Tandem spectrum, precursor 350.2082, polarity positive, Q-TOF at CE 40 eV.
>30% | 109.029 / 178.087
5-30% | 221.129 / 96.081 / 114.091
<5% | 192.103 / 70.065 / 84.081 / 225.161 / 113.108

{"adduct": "[M+H]+", "neutral_mass": "349.2002", "formula": "C18H27N3O4", "fragments": "221.129 C12H17N2O2+; 178.087 C10H12NO2+; 109.029 C6H5O2+", "smiles": "Cc1occc1C(=O)NC1CCN(CC(=O)NCC2CCCO2)CC1"}
